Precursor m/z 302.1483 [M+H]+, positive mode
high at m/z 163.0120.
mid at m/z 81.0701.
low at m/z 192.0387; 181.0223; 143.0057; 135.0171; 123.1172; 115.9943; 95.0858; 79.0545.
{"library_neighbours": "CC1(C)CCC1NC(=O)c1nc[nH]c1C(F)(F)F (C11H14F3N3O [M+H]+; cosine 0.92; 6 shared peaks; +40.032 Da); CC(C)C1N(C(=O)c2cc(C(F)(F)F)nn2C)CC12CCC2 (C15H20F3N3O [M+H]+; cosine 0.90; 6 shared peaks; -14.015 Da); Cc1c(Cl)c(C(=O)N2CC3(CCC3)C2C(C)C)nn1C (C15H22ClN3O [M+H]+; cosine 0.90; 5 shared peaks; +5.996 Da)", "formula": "C14H18F3N3O", "fragments": "163.0120 C5H2F3N2O+; 143.0057 C5HF2N2O+; 123.1172 C9H15+; 81.0701 C6H9+", "smiles": "CC(C)C1N(C(=O)c2nc[nH]c2C(F)(F)F)CC12CCC2", "name": "1-(propan-2-yl)-2-[5-(trifluoromethyl)-1H-imidazole-4-carbonyl]-2-azaspiro[3.3]heptane", "instrument": "Bruker timsTOF Pro 2", "collision_energy": "40 eV", "ccs": "160.4"}
